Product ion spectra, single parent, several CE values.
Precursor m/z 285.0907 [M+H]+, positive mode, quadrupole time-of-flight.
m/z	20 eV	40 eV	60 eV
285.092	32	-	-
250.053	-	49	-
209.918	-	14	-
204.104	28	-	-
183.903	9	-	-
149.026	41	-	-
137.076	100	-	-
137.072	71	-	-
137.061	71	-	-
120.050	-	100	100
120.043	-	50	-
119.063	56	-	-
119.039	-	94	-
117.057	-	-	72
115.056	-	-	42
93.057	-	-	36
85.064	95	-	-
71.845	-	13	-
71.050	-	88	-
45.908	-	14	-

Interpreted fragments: 250.053 C12H12NO3S+; 149.026 C5H9O3S+; 137.072 C7H9N2O+; 120.050 C4H10NOS+; 120.043 C7H6NO+; 119.039 C4H9NOS+; 93.057 C6H7N+; 85.064 C5H9O+. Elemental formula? C12H16N2O4S. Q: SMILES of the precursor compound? NC(=O)c1ccc(NS(=O)(=O)CC2CCCO2)cc1.
